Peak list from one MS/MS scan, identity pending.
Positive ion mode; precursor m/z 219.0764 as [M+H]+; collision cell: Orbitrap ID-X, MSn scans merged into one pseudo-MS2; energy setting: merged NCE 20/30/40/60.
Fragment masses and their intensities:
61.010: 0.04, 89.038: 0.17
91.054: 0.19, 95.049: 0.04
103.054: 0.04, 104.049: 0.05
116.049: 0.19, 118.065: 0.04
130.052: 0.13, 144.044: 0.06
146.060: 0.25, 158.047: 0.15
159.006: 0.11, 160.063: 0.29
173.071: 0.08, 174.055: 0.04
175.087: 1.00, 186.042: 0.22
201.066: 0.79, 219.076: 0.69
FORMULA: C11H10N2O3
SMILES: Cn1nc(CC(=O)O)c2ccccc2c1=O
